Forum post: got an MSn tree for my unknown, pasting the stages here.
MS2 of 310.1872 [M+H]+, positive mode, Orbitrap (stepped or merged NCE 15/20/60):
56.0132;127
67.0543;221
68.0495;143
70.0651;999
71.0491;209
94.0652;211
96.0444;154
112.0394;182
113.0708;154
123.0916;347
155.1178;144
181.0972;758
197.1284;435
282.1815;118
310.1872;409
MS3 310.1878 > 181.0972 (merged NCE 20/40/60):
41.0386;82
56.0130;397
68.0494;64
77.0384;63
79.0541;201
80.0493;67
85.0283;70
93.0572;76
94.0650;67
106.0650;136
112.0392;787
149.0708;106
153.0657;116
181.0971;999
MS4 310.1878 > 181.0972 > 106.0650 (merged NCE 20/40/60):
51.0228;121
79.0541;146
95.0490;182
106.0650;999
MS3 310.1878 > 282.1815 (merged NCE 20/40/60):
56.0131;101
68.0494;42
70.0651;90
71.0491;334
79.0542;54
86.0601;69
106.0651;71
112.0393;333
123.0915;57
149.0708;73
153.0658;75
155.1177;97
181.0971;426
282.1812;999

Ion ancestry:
C14H24N5O3+ -(C5H11N3O)-> C9H13N2O2+
C14H24N5O3+ -(N2)-> C14H24N3O3+
1. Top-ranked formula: C14H23N5O3
2. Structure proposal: COCc1cn(C2CCN(C(=O)NC3CCOCC3)C2)nn1
